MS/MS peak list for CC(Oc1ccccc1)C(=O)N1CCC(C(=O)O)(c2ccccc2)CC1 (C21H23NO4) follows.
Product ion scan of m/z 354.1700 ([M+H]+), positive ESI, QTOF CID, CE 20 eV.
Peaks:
Tall [30-100%]: 354.171 [C21H24NO4+]
Medium [5-30%]: 121.066 [C8H9O+] 187.100 [C12H13NO+] 204.102 [C12H14NO2+] 206.118 [C12H16NO2+] 232.133 [C14H18NO2+] 261.135 [C15H19NO3+] 308.165 [C20H22NO2+]
